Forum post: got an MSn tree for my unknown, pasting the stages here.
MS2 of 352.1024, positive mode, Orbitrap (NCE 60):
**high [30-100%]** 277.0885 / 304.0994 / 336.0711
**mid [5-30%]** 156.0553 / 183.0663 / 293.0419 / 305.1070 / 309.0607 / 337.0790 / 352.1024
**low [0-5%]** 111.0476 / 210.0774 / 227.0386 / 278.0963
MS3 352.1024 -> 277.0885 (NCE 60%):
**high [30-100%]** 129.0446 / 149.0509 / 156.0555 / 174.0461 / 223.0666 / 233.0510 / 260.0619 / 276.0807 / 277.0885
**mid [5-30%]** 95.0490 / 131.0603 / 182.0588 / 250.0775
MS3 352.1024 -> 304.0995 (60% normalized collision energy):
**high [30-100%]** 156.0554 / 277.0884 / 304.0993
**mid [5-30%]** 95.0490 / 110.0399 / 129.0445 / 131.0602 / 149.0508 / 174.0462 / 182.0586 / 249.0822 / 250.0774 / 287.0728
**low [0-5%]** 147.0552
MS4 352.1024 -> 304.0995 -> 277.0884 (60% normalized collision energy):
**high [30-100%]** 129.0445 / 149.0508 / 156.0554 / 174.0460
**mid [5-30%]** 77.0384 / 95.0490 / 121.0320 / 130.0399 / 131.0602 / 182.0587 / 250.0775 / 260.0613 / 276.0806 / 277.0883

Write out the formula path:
C18H15FN5S+ -(CH4S)-> C17H11FN5+ -(CHN)-> C16H10FN4+
Precursor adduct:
[M+H]+
Molecular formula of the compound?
C18H14FN5S
Resolved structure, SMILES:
CSc1nn(-c2ccccc2)c2ncnc(Nc3ccc(F)cc3)c12
